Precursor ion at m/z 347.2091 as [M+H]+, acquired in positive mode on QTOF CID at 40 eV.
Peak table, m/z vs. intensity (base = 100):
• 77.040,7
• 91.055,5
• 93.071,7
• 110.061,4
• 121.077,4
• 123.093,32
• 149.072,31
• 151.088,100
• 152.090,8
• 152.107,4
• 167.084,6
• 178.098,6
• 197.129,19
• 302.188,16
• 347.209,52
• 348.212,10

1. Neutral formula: C18H26N4O3
2. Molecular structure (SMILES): c1c(C)nnc(CC)c1C(=O)N1CCC(C2CCC(C(N)=O)O2)CC1
3. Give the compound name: (2R,5S)-5-[1-(3-ethyl-6-methylpyridazine-4-carbonyl)piperidin-4-yl]oxolane-2-carboxamide
